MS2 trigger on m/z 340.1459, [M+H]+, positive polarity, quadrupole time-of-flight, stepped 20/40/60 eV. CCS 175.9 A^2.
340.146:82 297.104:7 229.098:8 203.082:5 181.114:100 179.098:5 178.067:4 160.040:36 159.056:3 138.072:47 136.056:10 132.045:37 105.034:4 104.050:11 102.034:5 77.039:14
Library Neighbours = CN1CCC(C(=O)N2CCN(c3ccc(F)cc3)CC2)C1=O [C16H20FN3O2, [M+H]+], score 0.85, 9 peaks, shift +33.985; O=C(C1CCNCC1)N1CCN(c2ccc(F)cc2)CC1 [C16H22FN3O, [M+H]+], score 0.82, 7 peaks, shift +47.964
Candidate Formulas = C19H18FN3O2 (+0.9 ppm), C13H20F3N3O4 (-5.8 ppm), C14H24F2NO4P (-7.3 ppm); 48 CHNOPSFCl formulas within 10 ppm
Formula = C19H18FN3O2
Precursor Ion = C19H19FN3O2+
Fragments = 297.104 C17H14FN2O2+; 229.098 C13H13N2O2+; 181.114 C10H14FN2+; 160.040 C9H6NO2+; 138.072 C8H9FN+; 136.056 C8H7FN+; 132.045 C8H6NO+; 104.050 C7H6N+
Smiles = O=C(Cc1noc2ccccc12)N1CCN(c2ccc(F)cc2)CC1
